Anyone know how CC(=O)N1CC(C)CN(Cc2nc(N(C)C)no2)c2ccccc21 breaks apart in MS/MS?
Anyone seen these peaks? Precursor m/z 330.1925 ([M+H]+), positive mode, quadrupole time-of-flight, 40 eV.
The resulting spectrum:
short [below 5%]: [131.0608 [C8H7N2+],132.0680 [C8H8N2+],132.0817 [C9H10N+],144.0816 [C10H10N+],159.0929 [C10H11N2+]]
medium [5-30%]: [119.0609 [C7H7N2+],120.0684 [C7H8N2+],133.0767 [C8H9N2+],147.0919 [C9H11N2+],160.1002 [C10H12N2+],174.1152 [C11H14N2+],217.1345 [C13H17N2O+]]
tall [above 30% of base peak]: [146.0844 [C9H10N2+],173.1078 [C11H13N2+],175.1235 [C11H15N2+]]
Ion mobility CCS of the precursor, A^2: 171.9
